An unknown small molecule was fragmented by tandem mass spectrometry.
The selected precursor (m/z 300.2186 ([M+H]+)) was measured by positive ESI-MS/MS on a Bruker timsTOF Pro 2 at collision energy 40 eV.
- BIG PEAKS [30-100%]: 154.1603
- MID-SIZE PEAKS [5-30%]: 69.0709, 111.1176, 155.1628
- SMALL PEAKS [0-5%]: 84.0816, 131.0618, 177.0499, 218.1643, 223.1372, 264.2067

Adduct [M+H]+ -> M = 300.2186 - 1.0073 = 299.2113 Da
Mass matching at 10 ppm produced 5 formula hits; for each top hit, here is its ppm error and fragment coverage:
C17H25N5 +1.1 ppm, 80%
C14H26FN5O -2.7 ppm, 79%
C16H30ClN3 -5.0 ppm, 79%
C16H29NO4 +5.6 ppm, 79%
C11H27F2N5O2 -6.5 ppm, 0%
Candidate C17H25N5 preferred (+1.1 ppm, RDBE 8); candidates such as C16H30ClN3 achieve the same coverage only with more heteroatom kinds.
Annotated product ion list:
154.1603 C10H20N+, loss of C7H6N4
111.1176 C8H15+, loss of C9H11N5
84.0816 C5H10N+, loss of C12H16N4
69.0709 C5H9+, loss of C12H17N5
Record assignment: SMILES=CCC1CCC(N(C)Cc2nnnn2-c2ccccc2)CC1; formula=C17H25N5
